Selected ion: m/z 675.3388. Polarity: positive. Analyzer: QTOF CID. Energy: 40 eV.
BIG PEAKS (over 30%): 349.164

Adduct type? [2M+Na]+. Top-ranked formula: C18H22N4O2. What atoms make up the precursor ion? C36H44N8NaO4+. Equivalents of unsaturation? 10.
